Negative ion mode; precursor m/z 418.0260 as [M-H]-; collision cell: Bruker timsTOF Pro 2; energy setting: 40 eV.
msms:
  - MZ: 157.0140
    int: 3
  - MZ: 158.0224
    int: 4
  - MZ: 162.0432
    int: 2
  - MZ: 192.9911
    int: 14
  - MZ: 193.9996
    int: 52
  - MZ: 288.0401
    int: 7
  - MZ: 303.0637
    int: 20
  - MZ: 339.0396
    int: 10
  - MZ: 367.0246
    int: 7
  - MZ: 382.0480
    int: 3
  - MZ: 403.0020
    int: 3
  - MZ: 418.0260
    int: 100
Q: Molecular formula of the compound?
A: C16H13ClF3N3O3S
Q: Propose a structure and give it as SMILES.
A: Cn1c(=O)n(C)c2cc(S(=O)(=O)Nc3cc(C(F)(F)F)ccc3Cl)ccc21
